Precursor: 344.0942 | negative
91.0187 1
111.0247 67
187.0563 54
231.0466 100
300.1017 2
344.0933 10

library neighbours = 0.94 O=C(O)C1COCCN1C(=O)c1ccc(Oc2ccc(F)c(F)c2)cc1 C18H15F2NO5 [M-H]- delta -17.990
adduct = [M-H]-
formula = C18H16FNO5
precursor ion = C18H15FNO5-
fragments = 187.0563 C12H8FO-, 111.0247 C6H4FO-
groups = carboxylic acid, amide, benzene ring, morpholine, aryl fluoride
smiles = O=C(O)C1COCCN1C(=O)c1ccc(Oc2cccc(F)c2)cc1
name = 4-[4-(3-fluorophenoxy)benzoyl]morpholine-3-carboxylic acid
instrument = Bruker timsTOF Pro 2
collision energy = 20/40/60 eV combined
ccs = 187.9
